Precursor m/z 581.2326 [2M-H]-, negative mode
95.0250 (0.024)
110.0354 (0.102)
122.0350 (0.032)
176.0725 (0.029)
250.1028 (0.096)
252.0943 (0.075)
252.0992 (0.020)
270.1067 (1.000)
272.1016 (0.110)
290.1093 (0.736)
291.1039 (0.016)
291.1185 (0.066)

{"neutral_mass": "291.1195", "formula": "C12H16F3N3O2", "precursor_ion": "C24H31F6N6O4-", "fragments": "272.1016 C12H13F3N3O-; 122.0350 C5H4N3O-; 110.0354 C4H4N3O-", "rdbe": "5", "groups": "amide, alcohol, pyrazole, trifluoromethyl", "smiles": "O=C(NCC1(O)CCCC(C(F)(F)F)C1)c1cc[nH]n1", "instrument": "Bruker timsTOF Pro 2", "collision_energy": "60 eV", "ccs": "240.0"}
